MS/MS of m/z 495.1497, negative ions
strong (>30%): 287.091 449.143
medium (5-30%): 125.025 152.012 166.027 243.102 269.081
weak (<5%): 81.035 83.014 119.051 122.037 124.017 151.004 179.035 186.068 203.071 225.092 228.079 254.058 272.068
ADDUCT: [M+HCOO]-
FORMULA: C22H26O10
FRAGMENTS: 449.143 C22H25O10-, 287.091 C16H15O5-, 243.102 C15H15O3-, 166.027 C8H6O4-, 125.025 C6H5O3-
CLASS: Flavonoids / Flavonoid glycosides
NP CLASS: Shikimates and Phenylpropanoids > Flavonoids
SMILES: COc1cc(O)c(C(=O)CCc2ccc(O)cc2)c(OC2OC(CO)C(O)C(O)C2O)c1
NAME: Asebotin
MAIN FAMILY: Ericaceae
INSTRUMENT: Orbitrap ID-X
COLLISION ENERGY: NCE 15/20/60 merged
